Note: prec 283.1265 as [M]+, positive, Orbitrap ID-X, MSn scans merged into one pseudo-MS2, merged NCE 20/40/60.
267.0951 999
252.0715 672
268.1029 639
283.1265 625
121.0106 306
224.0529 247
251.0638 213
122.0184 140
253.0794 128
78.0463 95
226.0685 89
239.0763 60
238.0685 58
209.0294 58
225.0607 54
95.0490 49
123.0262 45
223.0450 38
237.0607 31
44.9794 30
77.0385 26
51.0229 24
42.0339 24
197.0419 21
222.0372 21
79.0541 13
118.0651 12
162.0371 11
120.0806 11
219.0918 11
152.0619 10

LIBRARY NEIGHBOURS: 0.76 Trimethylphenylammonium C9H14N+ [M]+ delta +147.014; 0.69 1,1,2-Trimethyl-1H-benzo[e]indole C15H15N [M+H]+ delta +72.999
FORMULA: C17H19N2S+
NEUTRAL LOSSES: CH3 (a methyl radical) to 268.1029
CLASS: Organoheterocyclic compounds / Benzothiazoles
SMILES: c1cc(-c2sc3cc(C)ccc3[n+]2C)ccc1N(C)C
